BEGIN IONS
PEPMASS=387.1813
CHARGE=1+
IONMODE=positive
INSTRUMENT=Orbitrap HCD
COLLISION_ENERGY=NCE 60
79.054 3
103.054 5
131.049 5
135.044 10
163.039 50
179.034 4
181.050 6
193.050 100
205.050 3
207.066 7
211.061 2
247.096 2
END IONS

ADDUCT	[M+H]+
FORMULA	C22H26O6
CLASS	Flavans
SMILES	c1(C2CC(=O)c3c(OC)cc(OC)c(CC(O)C(C)(C)O)c3O2)ccccc1
